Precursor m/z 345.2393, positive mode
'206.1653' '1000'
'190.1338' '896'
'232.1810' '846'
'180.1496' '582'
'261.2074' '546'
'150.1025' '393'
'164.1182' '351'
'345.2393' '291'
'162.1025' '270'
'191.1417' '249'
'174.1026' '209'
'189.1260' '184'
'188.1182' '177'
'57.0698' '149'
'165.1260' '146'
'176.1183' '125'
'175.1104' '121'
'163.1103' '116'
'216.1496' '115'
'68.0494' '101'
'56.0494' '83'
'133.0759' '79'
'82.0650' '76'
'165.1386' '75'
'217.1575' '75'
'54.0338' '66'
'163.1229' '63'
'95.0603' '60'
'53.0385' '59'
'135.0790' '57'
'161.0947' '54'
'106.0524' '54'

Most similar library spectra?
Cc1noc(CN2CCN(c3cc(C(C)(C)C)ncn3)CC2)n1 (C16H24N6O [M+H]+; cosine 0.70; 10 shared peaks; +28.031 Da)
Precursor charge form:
[M+H]+
Based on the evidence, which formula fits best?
C18H28N6O
Identify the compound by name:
2-tert-butyl-4-ethyl-6-{4-[(5-methyl-1,3,4-oxadiazol-2-yl)methyl]piperazin-1-yl}pyrimidine
Proposed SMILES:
CCc1cc(N2CCN(Cc3nnc(C)o3)CC2)nc(C(C)(C)C)n1
Which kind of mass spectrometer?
Orbitrap ID-X, MSn scans merged into one pseudo-MS2
Which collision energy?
stepped or merged NCE 20/40/45/60
